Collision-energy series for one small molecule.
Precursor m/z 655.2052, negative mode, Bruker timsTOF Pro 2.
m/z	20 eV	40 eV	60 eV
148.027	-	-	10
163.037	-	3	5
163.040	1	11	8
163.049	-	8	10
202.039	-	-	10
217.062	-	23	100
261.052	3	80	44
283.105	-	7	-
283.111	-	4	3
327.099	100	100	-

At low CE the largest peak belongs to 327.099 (C17H15N2O5-); by high CE, 217.062 (C11H9N2O3-) is largest.
What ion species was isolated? [2M-H]-
Based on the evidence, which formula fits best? C17H16N2O5
SMILES: Cn1c(=O)oc2cc(NC(=O)C3C4C=CC(C4)C3C(=O)O)ccc21
